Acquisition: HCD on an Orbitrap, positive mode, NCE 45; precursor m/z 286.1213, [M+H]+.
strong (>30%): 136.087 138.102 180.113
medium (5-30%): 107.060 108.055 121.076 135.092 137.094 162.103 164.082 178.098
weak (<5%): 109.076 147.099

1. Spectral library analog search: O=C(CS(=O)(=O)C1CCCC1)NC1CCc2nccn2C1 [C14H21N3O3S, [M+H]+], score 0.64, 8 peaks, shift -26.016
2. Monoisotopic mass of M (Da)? 285.1147
3. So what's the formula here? C12H19N3O3S
4. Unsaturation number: 5
5. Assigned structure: CC(C)S(=O)(=O)CC(=O)Nc1c2c(nn1C)CCC2
